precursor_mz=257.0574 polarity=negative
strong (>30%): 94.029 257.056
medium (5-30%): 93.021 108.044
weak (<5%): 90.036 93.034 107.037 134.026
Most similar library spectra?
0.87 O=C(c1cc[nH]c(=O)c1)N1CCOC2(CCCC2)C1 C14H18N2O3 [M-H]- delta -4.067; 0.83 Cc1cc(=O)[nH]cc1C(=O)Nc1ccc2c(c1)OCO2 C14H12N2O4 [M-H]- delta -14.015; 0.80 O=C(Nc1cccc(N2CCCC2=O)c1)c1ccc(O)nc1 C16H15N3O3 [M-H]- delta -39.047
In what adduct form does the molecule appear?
[M-H]-
Neutral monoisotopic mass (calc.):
258.0641
Elemental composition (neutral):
C13H10N2O4
Functional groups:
amide; benzene ring; pyridine
Output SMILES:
O=C(Nc1ccc2c(c1)OCO2)c1ccc(=O)[nH]c1
Instrument:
Bruker timsTOF Pro 2
CE:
stepped 20/40/60 eV
CCS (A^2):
161.8
